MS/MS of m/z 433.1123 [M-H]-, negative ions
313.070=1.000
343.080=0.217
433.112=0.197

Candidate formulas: C17H24ClFN4O4S (+1.1 ppm), C21H22O10 (-4.0 ppm), C20H22F4O4S (+4.8 ppm); 136 CHNOPSFCl formulas within 5 ppm. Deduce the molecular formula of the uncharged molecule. C21H22O10. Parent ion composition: C21H21O10-. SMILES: O=C1CC(c2ccc(O)cc2)Oc2cc(O)c(C3OC(CO)C(O)C(O)C3O)c(O)c21. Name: Naringenin-6-C-glucoside. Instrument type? Orbitrap ID-X. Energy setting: NCE 20.
